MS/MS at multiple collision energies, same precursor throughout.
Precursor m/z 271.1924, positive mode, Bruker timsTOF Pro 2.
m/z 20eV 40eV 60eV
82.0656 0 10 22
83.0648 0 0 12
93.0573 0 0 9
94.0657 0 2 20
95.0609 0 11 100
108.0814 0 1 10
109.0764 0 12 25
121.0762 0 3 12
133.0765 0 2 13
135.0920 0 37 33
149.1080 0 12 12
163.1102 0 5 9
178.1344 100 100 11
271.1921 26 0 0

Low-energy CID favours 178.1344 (C10H16N3+), whereas high-energy CID favours 95.0609 (C5H7N2+).
{"adduct": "[M+H]+", "formula": "C16H22N4", "smiles": "Cc1cc(C2CCCN(CCc3ccccn3)C2)n[nH]1"}
